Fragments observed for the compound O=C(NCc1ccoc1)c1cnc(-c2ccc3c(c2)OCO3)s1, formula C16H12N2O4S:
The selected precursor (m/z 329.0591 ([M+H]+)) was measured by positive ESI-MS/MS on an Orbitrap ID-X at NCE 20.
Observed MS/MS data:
w (up to 5%): 232.0063 [C11H6NO3S+]. m (5 to 30%): 206.0272 [C10H8NO2S+]. s (over 30%): 329.0589 [C16H13N2O4S+].
